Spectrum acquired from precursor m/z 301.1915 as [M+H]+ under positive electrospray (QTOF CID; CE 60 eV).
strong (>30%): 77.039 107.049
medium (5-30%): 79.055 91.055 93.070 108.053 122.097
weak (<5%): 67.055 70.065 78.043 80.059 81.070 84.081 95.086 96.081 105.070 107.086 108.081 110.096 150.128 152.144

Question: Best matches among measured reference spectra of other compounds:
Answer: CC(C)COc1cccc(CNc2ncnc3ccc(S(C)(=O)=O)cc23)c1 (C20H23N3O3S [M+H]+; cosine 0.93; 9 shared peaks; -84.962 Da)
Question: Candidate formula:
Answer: C18H24N2O2
Question: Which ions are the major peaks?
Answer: 122.097 C8H12N+; 107.049 C7H7O+; 93.070 C7H9+; 91.055 C7H7+; 81.070 C6H9+; 79.055 C6H7+; 77.039 C6H5+
Question: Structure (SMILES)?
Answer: O=C(NCc1ccc(O)cc1)N1CCCC2(CC=CCC2)C1
